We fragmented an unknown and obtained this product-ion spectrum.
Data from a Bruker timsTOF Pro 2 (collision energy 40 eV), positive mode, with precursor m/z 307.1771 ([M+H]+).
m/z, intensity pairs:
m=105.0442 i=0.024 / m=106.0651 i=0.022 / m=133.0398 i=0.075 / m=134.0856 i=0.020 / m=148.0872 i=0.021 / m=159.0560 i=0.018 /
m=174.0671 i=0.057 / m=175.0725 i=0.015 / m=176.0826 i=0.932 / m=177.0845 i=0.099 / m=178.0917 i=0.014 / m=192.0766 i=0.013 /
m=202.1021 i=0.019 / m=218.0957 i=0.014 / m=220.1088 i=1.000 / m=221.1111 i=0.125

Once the [M+H]+ adduct is accounted for, M = 307.1771 - 1.0073 = 306.1698 Da.
Accurate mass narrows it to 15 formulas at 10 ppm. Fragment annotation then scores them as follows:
C12H23FN4O4 -1.7 ppm, 83%
C15H22N4O3 +2.1 ppm, 90%
C13H27N2O4P -3.3 ppm, 84%
C14H27ClN2O3 -3.9 ppm, 83%
C15H22N4O3 was retained as the molecular formula: +2.1 ppm, RDBE 7, best fragment agreement.
Identify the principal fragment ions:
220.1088 C11H14N3O2+, loss of morpholine (C4H9NO)
176.0826 C9H10N3O+, loss of C6H13NO2
174.0671 C9H8N3O+, loss of C6H15NO2
133.0398 C7H5N2O+, loss of C8H18N2O2
Fragment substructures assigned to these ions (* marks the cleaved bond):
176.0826 *Nc1ccc(N2CCOCC2)nc1*
174.0671 *Nc1ccc(N2CCOCC2)nc1*
133.0398 *C(=O)Nc1ccc(*)nc1C
The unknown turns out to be N-[2-methyl-6-(morpholin-4-yl)pyridin-3-yl]morpholine-4-carboxamide; its formula is C15H22N4O3 and its SMILES is Cc1nc(N2CCOCC2)ccc1NC(=O)N1CCOCC1.
